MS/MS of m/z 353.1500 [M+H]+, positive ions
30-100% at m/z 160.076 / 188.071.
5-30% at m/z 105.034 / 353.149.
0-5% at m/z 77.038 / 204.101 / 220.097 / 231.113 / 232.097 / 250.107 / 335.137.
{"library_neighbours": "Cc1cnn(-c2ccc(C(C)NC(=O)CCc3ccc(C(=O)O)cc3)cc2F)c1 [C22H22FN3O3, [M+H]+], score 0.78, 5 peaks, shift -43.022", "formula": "C20H20N2O4", "fragments": "231.113 C13H15N2O2+, 188.071 C11H10NO2+, 160.076 C10H10NO+, 105.034 C7H5O+", "groups": "amide; benzene ring", "smiles": "O=C(Nc1ccc2c(c1)OCCCO2)C1CCN1C(=O)c1ccccc1", "instrument": "Bruker timsTOF Pro 2", "collision_energy": "20 eV", "ccs": "190.9"}
